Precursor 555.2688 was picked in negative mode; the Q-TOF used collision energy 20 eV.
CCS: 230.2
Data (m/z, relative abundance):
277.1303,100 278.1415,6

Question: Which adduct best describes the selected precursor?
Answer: [2M-H]-
Question: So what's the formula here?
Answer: C13H18N4O3
Question: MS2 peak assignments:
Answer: 277.1303 C13H17N4O3-
